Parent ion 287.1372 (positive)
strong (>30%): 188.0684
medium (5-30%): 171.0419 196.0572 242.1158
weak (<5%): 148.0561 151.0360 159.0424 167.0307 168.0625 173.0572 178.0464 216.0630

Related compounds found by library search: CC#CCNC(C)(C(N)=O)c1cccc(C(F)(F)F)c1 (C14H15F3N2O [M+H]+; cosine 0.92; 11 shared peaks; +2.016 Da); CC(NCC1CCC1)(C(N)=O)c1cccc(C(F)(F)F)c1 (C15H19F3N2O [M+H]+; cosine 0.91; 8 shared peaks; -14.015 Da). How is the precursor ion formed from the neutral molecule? [M+H]+. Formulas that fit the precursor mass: C14H17F3N2O (+2.2 ppm), C10H19N6O2P (-2.8 ppm), C8H19FN4O6 (+3.7 ppm), C13H22ClF3O (-4.2 ppm), C14H20F2N2S (-5.6 ppm); 29 CHNOPSFCl formulas within 10 ppm. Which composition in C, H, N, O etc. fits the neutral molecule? C14H17F3N2O. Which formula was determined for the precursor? C14H18F3N2O+. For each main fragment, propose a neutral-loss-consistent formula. 196.0572 C10H8F2NO+, 188.0684 C9H9F3N+, 171.0419 C9H6F3+. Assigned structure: C=C(C)CNC(C)(C(N)=O)c1cccc(C(F)(F)F)c1. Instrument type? Bruker timsTOF Pro 2. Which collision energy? 40 eV.
